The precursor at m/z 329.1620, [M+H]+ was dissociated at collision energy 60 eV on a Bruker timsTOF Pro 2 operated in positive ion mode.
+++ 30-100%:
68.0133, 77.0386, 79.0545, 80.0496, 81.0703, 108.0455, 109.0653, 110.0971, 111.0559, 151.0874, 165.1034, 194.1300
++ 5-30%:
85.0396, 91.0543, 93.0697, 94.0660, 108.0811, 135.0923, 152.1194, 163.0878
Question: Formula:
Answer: C17H20N4O3
Question: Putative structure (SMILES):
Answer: Cc1nnc(C23CCCC2CN(C(=O)c2conc2C2CC2)C3)o1
